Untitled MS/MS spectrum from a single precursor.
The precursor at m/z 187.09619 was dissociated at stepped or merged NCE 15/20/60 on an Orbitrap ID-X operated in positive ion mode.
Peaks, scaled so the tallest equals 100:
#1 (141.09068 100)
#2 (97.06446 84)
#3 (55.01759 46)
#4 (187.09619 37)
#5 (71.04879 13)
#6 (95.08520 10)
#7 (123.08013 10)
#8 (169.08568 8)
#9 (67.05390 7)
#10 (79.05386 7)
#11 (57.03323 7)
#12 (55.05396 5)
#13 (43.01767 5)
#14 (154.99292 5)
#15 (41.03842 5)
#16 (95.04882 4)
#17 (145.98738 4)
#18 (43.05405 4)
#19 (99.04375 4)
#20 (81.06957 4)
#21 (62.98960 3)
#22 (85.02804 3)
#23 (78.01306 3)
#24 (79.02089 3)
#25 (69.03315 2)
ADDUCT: [M+H]+
PRECURSOR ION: C9H15O4+
NEUTRAL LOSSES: CH2O2 (formic acid (or H2O + CO)) to 141.09068
FORMULA: C9H14O4
GROUPS: carboxylic acid
SMILES: C1CC(C(=O)O)OC1C1CCCO1
